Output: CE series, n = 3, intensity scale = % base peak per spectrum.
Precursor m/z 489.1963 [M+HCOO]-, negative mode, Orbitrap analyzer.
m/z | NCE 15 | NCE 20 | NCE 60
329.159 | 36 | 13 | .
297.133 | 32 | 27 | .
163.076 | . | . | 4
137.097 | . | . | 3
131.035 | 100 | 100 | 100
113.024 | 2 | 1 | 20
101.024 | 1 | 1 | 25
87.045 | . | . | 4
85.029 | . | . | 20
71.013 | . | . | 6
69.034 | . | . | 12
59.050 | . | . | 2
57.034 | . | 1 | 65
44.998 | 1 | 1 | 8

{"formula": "C21H32O10", "class": "Sesquiterpenoids", "smiles": "OCC(O)C(=C)C(=O)OC1CC2(C)C(O)CCC(O)(CO)C2C(O)C1C(=C)C(=O)OC", "name": "challenge-189"}
